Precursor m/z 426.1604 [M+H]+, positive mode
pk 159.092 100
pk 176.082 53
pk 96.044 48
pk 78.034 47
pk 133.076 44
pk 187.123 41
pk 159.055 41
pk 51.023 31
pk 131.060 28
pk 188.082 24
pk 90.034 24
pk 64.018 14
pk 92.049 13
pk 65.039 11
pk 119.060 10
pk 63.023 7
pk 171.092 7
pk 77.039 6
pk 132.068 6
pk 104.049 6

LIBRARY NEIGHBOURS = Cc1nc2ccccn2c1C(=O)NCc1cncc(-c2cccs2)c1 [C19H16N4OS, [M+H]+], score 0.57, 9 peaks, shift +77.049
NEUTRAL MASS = 425.1522
CANDIDATE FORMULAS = C20H28ClN3O3S (-2.0 ppm), C21H23N5O3S (+2.3 ppm), C17H28FNO8S (+2.7 ppm), C13H28FNO13 (-3.2 ppm); 89 CHNOPSFCl formulas within 5 ppm
FORMULA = C21H23N5O3S
PRECURSOR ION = C21H24N5O3S+
SMILES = Cc1nc2ccccn2c1C(=O)N1CCC(N2c3ccccc3N(C)S2(=O)=O)CC1
INSTRUMENT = Orbitrap ID-X, MSn scans merged into one pseudo-MS2
COLLISION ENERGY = NCE 20/30/40/60 merged
